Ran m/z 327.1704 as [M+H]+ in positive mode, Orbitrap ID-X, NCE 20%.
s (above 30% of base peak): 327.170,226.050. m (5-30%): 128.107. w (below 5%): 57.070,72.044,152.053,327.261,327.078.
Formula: C19H22N2O3
Groups: amide; benzene ring
Name: N-BUTYL-N-ETHYL-1-METHYL-4-OXO-1H,4H-CHROMENO[4,3-B]PYRROLE-2-CARBOXAMIDE
Smiles: CCCCN(CC)C(=O)c1cc2c(=O)oc3ccccc3c2n1C
